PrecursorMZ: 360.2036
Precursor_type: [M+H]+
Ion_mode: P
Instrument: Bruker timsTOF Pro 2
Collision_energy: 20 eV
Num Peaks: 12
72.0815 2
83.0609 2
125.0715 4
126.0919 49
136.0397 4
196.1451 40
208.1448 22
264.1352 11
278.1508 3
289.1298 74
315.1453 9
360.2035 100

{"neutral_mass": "359.1957", "precursor_ion": "C18H26N5O3+", "fragments": "289.1298 C14H17N4O3+, 196.1451 C10H18N3O+, 126.0919 C7H12NO+", "formula": "C18H25N5O3", "rdbe": "9", "groups": "amide; methoxy; tertiary amine; pyridine; morpholine; imidazole", "smiles": "CCN1CCOC(CNC(=O)c2cccnc2OC)C1c1cncn1C"}
